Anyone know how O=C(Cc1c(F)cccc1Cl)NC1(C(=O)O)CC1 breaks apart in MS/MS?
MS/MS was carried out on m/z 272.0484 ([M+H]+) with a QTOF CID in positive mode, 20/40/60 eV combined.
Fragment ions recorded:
102.055(9) (C4H8NO2+), 107.030(9) (C7H4F+), 108.037(6) (C7H5F+), 116.991(4), 143.006(100) (C7H5ClF+)
226.044(34) (C11H10ClFNO+), 254.038(8) (C12H10ClFNO2+)
Collision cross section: 151.5
